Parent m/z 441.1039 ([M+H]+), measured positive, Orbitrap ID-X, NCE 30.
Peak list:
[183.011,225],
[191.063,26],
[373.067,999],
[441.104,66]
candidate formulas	C10H20ClF3N8O4S (-0.6 ppm), C20H24O7S2 (+0.6 ppm), C19H22FN2O5PS (-1.1 ppm), C21H20N4O3S2 (-2.4 ppm); 155 CHNOPSFCl formulas within 5 ppm
formula	C21H20N4O3S2
fragments	373.067 C18H17N2O3S2+; 183.011 C8H7O3S+
smiles	CS(=O)(=O)c1cccc(C(=O)N(CCCn2ccnc2)c2nc3ccccc3s2)c1
